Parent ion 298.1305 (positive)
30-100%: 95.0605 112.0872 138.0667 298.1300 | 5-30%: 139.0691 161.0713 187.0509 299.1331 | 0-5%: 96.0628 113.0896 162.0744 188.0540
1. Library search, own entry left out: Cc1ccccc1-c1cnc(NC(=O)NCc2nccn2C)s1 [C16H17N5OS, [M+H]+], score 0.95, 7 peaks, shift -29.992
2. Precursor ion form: [M+H]+
3. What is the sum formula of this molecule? C15H15N5O2
4. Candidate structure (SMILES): c1ccc(-c2cc(NC(=O)NCc3nccn3C)no2)cc1
5. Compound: 3-[(1-methyl-1H-imidazol-2-yl)methyl]-1-(5-phenyl-1,2-oxazol-3-yl)urea
6. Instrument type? Bruker timsTOF Pro 2
7. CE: 20 eV
8. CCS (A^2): 174.5
